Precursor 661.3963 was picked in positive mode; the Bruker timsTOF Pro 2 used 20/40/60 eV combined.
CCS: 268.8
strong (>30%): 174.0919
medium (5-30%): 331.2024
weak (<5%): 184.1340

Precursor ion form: [2M+H]+
What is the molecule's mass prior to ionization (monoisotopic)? 330.1943
Best-fit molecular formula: C19H26N2O3
Formula, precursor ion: C38H53N4O6+
Enter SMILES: CC(NC(=O)COC1CCCCC1)c1ccc2c(c1)CCC(=O)N2
